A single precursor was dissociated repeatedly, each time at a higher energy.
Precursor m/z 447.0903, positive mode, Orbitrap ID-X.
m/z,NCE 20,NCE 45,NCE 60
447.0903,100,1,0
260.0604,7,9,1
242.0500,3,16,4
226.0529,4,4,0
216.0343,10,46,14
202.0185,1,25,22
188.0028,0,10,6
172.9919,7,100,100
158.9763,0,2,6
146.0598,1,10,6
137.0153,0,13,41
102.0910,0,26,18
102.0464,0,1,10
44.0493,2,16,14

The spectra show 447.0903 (C19H25Cl2N2O4S+) as the strongest signal at low energy, with 172.9919 (C8H7Cl2+) taking its place at high energy.
adduct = [M+H]+
fragments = 242.0500 C12H14Cl2N+, 216.0343 C10H12Cl2N+, 202.0185 C9H10Cl2N+, 188.0028 C8H8Cl2N+, 172.9919 C8H7Cl2+, 137.0153 C8H6Cl+, 102.0910 C5H12NO+, 44.0493 C2H6N+
formula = C19H24Cl2N2O4S
class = Benzene and substituted derivatives / Sulfanilides
smiles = CN(CCc1ccc(Cl)c(Cl)c1)CC(O)COc1ccc(NS(C)(=O)=O)cc1
